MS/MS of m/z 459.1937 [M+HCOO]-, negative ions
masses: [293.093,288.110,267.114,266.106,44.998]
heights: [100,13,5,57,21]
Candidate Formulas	C23H27FN2O4 (0.0 ppm), C20H28F2N2O5 (-2.7 ppm), C15H26N8O6 (-4.9 ppm); 58 CHNOPSFCl formulas within 5 ppm
Formula	C23H27FN2O4
Fragments	293.093 C17H13N2O3-; 288.110 C15H16N2O4-; 267.114 C16H15N2O2-
Smiles	C1CC(O)CCC1NC(=O)c1cc(F)c(NC(C)=O)c(OC(C)c2ccccc2)c1
Instrument	Orbitrap ID-X
Collision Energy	60% (normalized)
